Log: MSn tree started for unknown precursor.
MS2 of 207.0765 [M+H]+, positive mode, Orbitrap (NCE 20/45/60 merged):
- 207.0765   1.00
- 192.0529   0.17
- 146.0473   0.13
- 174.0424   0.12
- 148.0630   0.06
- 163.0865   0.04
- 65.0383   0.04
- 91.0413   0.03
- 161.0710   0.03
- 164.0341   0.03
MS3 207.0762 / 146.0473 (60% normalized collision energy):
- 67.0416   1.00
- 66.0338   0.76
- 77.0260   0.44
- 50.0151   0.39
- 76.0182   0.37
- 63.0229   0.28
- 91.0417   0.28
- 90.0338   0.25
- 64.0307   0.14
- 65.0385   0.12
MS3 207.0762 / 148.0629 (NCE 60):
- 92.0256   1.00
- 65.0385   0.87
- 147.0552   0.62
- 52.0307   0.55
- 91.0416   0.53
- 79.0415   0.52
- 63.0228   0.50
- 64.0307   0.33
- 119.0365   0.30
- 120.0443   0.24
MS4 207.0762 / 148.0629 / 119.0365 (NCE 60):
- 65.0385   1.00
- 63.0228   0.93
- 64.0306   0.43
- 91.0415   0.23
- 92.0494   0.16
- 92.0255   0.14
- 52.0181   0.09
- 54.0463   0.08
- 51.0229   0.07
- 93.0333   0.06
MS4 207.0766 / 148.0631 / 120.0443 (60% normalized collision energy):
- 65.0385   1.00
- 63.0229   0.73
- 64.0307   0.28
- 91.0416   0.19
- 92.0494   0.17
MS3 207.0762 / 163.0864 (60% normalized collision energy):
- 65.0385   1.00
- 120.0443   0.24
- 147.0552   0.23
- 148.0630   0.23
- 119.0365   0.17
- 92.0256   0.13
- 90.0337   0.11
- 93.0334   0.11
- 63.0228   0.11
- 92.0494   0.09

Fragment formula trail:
C10H11N2O3+, minus C2H5O2 gives C8H6N2O+
C10H11N2O3+, minus C2H3O2 gives C8H8N2O+, minus CH3N gives C7H5NO+
C10H11N2O3+, minus C2H3O2 gives C8H8N2O+, minus CH2N gives C7H6NO+
C10H11N2O3+, minus CO2 gives C9H11N2O+
- Write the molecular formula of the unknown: C10H10N2O3
- Assigned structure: CN(C)c1nc2cccc(C(=O)O)c2o1
